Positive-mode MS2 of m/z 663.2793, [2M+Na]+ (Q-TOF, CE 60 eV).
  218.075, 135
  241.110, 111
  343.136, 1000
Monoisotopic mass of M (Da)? 320.1449. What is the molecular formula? C16H18F2N4O. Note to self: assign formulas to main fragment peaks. 218.075 C11H11F2NNa+. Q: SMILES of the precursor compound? O=C(CCn1ccnn1)N1CCCC(c2cc(F)ccc2F)C1.
